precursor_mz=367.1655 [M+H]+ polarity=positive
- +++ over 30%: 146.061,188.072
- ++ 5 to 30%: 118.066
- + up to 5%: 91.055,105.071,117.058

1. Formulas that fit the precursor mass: C21H22N2O4 (+0.7 ppm), C22H23FN2S (+4.4 ppm), C11H23ClF4N6O (+6.6 ppm), C18H32Cl2OS (+8.6 ppm), C14H22ClF3N6 (+9.7 ppm); 81 CHNOPSFCl formulas within 10 ppm
2. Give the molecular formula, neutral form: C21H22N2O4
3. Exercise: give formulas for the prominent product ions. 188.072 C11H10NO2+, 146.061 C9H8NO+, 118.066 C8H8N+
4. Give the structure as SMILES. CC(=O)N1CCc2cc(C(=O)N(CCc3ccccc3)CC(=O)O)ccc21
5. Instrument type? Bruker timsTOF Pro 2
6. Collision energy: 20/40/60 eV combined
7. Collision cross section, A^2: 188.3
